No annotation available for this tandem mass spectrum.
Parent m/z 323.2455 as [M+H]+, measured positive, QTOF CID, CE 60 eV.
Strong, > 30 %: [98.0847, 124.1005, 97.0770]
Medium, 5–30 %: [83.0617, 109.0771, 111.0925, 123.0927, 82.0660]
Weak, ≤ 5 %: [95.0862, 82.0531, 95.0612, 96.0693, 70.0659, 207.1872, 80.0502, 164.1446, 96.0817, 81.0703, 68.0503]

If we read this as [M+H]+, the neutral should be 323.2455 - 1.0073 = 322.2382 Da.
Filtering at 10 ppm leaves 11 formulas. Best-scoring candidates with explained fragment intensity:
C10H30N10S +2.1 ppm, 81%
C17H30N4O2 +4.2 ppm, 93%
C12H28F2N8 -7.1 ppm, 82%
C22H30N2 -8.3 ppm, 93%
C10H27FN10O +9.0 ppm, 82%
Candidates C17H30N4O2 and C22H30N2 explain the spectrum equally; C17H30N4O2 is correct (+4.2 ppm, RDBE 5).
Sub-formulas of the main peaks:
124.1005 C7H12N2+, loss of C10H19N2O2
123.0927 C7H11N2+, loss of C10H20N2O2
111.0925 C6H11N2+, loss of C11H20N2O2
109.0771 C6H9N2+, loss of C11H22N2O2
98.0847 C5H10N2+, loss of C12H21N2O2
97.0770 C5H9N2+, loss of C12H22N2O2
95.0862 C7H11+, loss of C10H20N4O2
83.0617 C4H7N2+, loss of C13H24N2O2
82.0660 C5H8N+, loss of C12H23N3O2
The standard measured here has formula C17H30N4O2 and structure C1CN(CC(OC)C2CCCCC2)CC(c2nc(C)no2)N1C.
